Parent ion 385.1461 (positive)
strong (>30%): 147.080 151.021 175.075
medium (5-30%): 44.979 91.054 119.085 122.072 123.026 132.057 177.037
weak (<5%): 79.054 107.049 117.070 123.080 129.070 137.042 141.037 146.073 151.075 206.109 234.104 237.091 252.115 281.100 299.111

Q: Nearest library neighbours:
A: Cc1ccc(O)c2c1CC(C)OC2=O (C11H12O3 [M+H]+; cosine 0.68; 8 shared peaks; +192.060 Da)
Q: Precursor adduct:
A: [M+H]+
Q: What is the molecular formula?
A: C22H24O4S
Q: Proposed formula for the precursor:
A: C22H25O4S+
Q: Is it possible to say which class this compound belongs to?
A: Phenylpropanoids and polyketides > Linear 1,3-diarylpropanoids > Chalcones and dihydrochalcones
Q: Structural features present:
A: carboxylic acid; ketone; thioether; benzene ring
Q: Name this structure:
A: Elafibranor
Q: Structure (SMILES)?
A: CSc1ccc(C(=O)C=Cc2cc(C)c(OC(C)(C)C(=O)O)c(C)c2)cc1
Q: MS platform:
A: Orbitrap ID-X
Q: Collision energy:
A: NCE 60
